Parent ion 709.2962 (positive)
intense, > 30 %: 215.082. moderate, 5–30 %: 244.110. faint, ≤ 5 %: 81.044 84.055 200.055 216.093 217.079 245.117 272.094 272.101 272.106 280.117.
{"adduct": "[2M+H]+", "formula": "C17H18N6O3", "precursor_ion": "C34H37N12O6+", "fragments": "215.082 C12H11N2O2+", "groups": "amide, methoxy, benzene ring, pyrazole", "smiles": "COc1ccc(C)cc1-n1ccc(C(=O)NCC(=O)Nc2cn[nH]c2)n1", "instrument": "Bruker timsTOF Pro 2", "collision_energy": "60 eV", "ccs": "289.1"}
